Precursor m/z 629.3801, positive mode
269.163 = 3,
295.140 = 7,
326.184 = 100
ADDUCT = [2M+Na]+
FORMULA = C17H25N3O2
SMILES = CNC(=O)NCC(=O)NCC1(Cc2ccccc2)CCCC1
INSTRUMENT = Bruker timsTOF Pro 2
COLLISION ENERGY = 60 eV
CCS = 251.1
